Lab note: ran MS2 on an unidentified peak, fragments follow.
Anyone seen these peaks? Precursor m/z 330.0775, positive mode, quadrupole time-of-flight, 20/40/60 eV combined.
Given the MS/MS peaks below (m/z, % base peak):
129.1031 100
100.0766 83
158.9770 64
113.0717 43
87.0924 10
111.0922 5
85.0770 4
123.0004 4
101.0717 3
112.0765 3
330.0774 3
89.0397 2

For [M+H]+ the neutral molecule weighs 330.0775 - 1.0073 = 329.0702.
formula_candidates=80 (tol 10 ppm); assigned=C14H17Cl2N3O2; error=+1.3 ppm; rdbe=7
Going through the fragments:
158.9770 C7H5Cl2+, loss of C7H13N3O2
129.1031 C6H13N2O+, loss of C8H5Cl2NO
123.0004 C7H4Cl+, loss of C7H14ClN3O2
113.0717 C5H9N2O+, loss of C9H9Cl2NO
111.0922 C6H11N2+, loss of C8H7Cl2NO2
101.0717 C4H9N2O+, loss of C10H9Cl2NO
100.0766 C5H10NO+, loss of C9H8Cl2N2O
87.0924 C4H11N2+, loss of C10H7Cl2NO2
85.0770 C4H9N2+, loss of C10H9Cl2NO2
Pieces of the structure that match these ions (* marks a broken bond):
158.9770 *Cc1ccc(Cl)c(Cl)c1
129.1031 *N1CCC(=O)N(C)CC1
113.0717 *N1CCC(=O)N(*)CC1
Result: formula C14H17Cl2N3O2, SMILES CN1CCN(C(=O)NCc2ccc(Cl)c(Cl)c2)CCC1=O
